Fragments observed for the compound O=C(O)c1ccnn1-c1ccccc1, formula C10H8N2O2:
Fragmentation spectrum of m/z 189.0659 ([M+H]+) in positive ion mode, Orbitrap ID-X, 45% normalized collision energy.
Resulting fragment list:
(116.0491, 999)|(171.0553, 928)|(95.0488, 644)|(189.0658, 575)|(91.0539, 530)|(118.0648, 498)|(143.0601, 434)|(144.0441, 227)
